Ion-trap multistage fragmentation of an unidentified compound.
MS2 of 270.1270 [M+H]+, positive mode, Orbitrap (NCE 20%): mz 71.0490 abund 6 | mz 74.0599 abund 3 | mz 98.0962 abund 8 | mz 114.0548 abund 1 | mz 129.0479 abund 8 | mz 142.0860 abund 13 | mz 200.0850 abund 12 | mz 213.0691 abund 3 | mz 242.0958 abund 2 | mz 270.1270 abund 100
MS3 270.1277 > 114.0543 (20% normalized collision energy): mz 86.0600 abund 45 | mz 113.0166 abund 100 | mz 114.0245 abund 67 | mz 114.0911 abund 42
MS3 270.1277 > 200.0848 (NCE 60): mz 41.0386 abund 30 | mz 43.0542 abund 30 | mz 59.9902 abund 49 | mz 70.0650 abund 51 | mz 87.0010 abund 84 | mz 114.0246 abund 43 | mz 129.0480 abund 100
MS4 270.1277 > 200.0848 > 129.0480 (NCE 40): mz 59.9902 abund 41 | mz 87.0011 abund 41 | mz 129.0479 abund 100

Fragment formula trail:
C12H20N3O2S+ -(C7H12N2S)-> C5H8NO2+
C12H20N3O2S+ -(C4H6O)-> C8H14N3OS+ -(C3H5NO)-> C5H9N2S+
1. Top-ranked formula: C12H19N3O2S
2. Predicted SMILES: CCN(C(=O)c1nnc(C(C)C)s1)C1CCOC1
